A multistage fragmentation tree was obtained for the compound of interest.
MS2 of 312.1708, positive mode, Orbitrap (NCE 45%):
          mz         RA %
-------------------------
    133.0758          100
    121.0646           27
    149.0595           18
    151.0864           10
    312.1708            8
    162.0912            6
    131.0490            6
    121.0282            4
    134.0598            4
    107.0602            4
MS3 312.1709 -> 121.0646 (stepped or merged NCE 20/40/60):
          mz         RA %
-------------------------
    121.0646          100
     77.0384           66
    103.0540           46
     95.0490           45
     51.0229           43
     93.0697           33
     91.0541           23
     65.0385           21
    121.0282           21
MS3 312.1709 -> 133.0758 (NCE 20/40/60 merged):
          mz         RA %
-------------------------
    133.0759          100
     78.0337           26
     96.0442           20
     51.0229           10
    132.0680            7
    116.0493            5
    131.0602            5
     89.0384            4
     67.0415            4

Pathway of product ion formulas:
C18H22N3O2+ -(C10H13N3O)-> C8H9O+
C18H22N3O2+ -(C10H13NO2)-> C8H9N2+
adduct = [M+H]+
formula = C18H21N3O2
smiles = CCOc1ccccc1C(=O)N(C)C1CN(c2ccccn2)C1
